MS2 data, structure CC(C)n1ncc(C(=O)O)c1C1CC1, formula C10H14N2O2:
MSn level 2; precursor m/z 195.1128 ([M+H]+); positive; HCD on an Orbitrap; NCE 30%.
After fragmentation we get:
'41.038' '0.04' = C3H5+ | '43.054' '0.06' = C3H7+ | '80.049' '0.07' | '81.044' '0.03' = C4H5N2+ | '107.060' '0.22' = C6H7N2+ | '108.044' '0.02' | '125.034' '0.07' = C5H5N2O2+ | '125.071' '0.04' = C6H9N2O+ | '135.055' '1.00' = C7H7N2O+ | '153.066' '0.44' = C7H9N2O2+ | '195.113' '0.04' = C10H15N2O2+
